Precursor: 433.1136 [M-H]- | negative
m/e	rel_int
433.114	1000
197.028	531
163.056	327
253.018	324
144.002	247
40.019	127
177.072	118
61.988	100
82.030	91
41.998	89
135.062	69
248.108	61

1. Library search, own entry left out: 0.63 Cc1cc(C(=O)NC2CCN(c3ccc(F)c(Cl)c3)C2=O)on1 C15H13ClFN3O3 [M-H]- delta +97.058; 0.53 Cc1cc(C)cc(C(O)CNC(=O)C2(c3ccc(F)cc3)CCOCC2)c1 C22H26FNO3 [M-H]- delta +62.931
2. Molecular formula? C22H21ClF2N2O3
3. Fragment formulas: 253.018 C11H7ClFN2O2-; 197.028 C9H7ClFN2-; 163.056 C10H8FO-; 144.002 C6H4ClFN-; 40.019 C2H2N-
4. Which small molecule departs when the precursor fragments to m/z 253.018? C11H13FO
5. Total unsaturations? 12
6. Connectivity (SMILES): O=C1C(NC(=O)C2(c3ccc(F)cc3)CCOCC2)CCN1c1ccc(Cl)c(F)c1
7. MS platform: Orbitrap ID-X, MSn scans merged into one pseudo-MS2
8. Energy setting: merged NCE 20/30/40/45/60
